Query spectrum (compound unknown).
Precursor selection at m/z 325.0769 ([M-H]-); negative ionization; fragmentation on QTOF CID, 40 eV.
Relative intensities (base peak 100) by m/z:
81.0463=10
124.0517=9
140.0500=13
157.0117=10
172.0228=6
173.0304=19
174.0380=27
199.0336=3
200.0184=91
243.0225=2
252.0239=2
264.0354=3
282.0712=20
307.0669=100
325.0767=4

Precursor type [M-H]-; M(neutral) = 325.0769 + 1.0073 = 326.0842 Da.
Only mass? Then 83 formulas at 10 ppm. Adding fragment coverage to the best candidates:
C8H16ClFN8OS +0.4 ppm, 99%
C16H14N4O2S +1.3 ppm, 100%
C13H15FN4O3S -2.2 ppm, 98%
C14H19N2O3PS -3.8 ppm, 96%
C13H12F2N4O4 +4.6 ppm, 100%
The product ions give C16H14N4O2S and C13H12F2N4O4 the same support; formula: C16H14N4O2S (+1.3 ppm, RDBE 12).
Assigned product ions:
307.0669 C16H11N4OS-, loss of water (H2O)
282.0712 C15H12N3OS-, loss of isocyanic acid (CHNO)
200.0184 C11H6NOS-, loss of C5H7N3O
174.0380 C10H8NS-, loss of C6H5N3O2
173.0304 C10H7NS-, loss of C6H6N3O2
Which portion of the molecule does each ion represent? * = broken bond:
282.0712 *c1cc(-c2ccccc2)sc1NC(=O)c1ccnn1C
200.0184 *c1sc(-c2ccccc2)cc1C(N)=O
174.0380 *Nc1sc(-c2ccccc2)cc1*
173.0304 *Nc1sc(-c2ccccc2)cc1*
The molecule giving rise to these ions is Cn1nccc1C(=O)Nc1sc(-c2ccccc2)cc1C(N)=O (C16H14N4O2S).
